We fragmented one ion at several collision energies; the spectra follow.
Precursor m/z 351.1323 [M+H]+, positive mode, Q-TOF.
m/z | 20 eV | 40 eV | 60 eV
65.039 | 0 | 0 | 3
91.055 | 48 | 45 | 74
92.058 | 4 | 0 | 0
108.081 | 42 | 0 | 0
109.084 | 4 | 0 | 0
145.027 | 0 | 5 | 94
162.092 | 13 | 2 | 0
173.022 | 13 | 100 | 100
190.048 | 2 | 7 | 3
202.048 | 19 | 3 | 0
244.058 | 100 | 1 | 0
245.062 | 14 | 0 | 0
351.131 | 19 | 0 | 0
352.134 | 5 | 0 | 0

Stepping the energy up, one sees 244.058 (C11H9F3NO2+) lose its lead to 173.022 (C8H4F3O+).
Question: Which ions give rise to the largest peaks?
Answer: 244.058 C11H9F3NO2+; 202.048 C9H7F3NO+; 173.022 C8H4F3O+; 162.092 C10H12NO+; 145.027 C7H4F3+; 108.081 C7H10N+; 91.055 C7H7+
Question: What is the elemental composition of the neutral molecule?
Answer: C18H17F3N2O2
Question: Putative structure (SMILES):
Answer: c1ccc(C(=O)NCCC(=O)NCc2ccccc2)cc1C(F)(F)F
Question: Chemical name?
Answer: N-benzyl-3-{[3-(trifluoromethyl)phenyl]formamido}propanamide
